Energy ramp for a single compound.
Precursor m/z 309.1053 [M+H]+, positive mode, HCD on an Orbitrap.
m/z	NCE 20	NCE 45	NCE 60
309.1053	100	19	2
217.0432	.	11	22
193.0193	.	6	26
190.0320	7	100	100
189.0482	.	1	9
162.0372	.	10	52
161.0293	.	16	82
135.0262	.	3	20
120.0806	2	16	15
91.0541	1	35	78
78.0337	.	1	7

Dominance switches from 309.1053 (C18H17N2OS+) to 190.0320 (C10H8NOS+) across the collision energy range.
1. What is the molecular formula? C18H16N2OS
2. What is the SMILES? CN(Cc1ccccc1)C(=O)c1ccc(-c2cccs2)nc1
3. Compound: N-BENZYL-N-METHYL-6-(THIOPHEN-2-YL)PYRIDINE-3-CARBOXAMIDE
